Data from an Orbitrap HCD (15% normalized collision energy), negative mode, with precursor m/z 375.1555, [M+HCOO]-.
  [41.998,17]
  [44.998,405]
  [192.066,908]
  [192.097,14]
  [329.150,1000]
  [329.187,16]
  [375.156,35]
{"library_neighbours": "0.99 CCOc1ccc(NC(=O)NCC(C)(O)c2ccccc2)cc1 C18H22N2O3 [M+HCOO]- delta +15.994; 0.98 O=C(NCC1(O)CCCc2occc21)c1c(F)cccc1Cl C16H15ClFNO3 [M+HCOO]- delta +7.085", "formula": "C18H22N2O4", "fragments": "329.150 C18H21N2O4-; 192.066 C10H10NO3-", "rdbe": "9", "smiles": "CCOc1ccc(NC(=O)NCC2(O)CCCc3occc32)cc1"}
